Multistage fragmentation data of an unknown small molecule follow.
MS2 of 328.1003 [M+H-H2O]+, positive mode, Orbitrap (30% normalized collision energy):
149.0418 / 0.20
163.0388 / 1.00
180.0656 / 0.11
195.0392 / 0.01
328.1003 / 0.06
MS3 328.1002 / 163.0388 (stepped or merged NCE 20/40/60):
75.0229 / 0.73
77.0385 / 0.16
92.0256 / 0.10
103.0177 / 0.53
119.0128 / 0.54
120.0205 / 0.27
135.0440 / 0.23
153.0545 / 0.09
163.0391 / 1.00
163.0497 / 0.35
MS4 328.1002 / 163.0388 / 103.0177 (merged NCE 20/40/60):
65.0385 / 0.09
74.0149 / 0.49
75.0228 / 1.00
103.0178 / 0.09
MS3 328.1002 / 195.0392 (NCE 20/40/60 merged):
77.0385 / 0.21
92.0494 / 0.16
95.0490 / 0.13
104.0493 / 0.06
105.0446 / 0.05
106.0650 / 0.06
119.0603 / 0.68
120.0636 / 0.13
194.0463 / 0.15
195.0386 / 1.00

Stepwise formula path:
C18H18NO3S+, minus C9H11NS gives C9H7O3+, minus C2H4O2 gives C7H3O+
1. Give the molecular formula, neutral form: C18H19NO4S
2. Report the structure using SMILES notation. COC(=O)c1ccc(C(=O)NCC2(O)CCCc3sccc32)cc1
